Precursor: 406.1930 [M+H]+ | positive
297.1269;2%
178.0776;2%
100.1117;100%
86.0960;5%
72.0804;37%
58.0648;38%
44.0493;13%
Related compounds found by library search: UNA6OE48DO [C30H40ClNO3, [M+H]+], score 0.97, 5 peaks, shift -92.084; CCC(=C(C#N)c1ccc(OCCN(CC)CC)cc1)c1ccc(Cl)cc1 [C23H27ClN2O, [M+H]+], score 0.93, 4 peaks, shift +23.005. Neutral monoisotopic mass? 405.1859. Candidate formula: C26H28ClNO. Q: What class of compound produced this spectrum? Phenylpropanoids and polyketides > Stilbenes. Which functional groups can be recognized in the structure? tertiary amine; benzene ring. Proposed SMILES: CCN(CC)CCOc1ccc(C(=C(Cl)c2ccccc2)c2ccccc2)cc1. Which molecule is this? Enclomiphene. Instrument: Orbitrap ID-X. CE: NCE 45.
